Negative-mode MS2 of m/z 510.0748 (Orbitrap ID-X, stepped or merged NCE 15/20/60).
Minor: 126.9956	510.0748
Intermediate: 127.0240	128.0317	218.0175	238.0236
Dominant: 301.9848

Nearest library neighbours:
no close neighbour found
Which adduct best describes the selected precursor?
[M-H]-
Which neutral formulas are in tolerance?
C18H22ClF3N5O3PS (-0.2 ppm), C16H17ClF3N7O7 (-1.8 ppm), C24H21ClF3NO4S (-2.2 ppm), C18H20ClF6NO7 (-2.3 ppm); 270 CHNOPSFCl formulas within 5 ppm
State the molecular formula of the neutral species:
C24H21ClF3NO4S
Assigned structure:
CC(c1ccc(F)cc1CCCC(=O)O)N(c1cc(F)ccc1F)S(=O)(=O)c1ccc(Cl)cc1
